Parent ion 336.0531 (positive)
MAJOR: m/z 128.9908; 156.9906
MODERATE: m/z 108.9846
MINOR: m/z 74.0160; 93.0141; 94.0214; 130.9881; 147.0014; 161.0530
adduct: [M+H]+
formula: C13H10ClF4N3O
fragments: 128.9908 C6H3ClF+
smiles: Cc1c(C(F)(F)F)nn(C)c1NC(=O)c1ccc(F)c(Cl)c1
instrument: Bruker timsTOF Pro 2
collision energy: 60 eV
ccs: 174.2
